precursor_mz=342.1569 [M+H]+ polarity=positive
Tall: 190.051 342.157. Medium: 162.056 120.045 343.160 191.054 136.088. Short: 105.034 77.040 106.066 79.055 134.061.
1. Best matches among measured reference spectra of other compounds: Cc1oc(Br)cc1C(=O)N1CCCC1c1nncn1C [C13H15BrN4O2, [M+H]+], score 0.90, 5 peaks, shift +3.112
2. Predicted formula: C17H19N5O3
3. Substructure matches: amide, lactam, benzene ring
4. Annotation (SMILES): Cc1nnc(CNC(=O)c2ccc3c(c2)N(C)C(=O)CO3)n1C1CC1
5. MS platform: Bruker timsTOF Pro 2
6. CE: stepped 20/40/60 eV
7. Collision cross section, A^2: 188.0
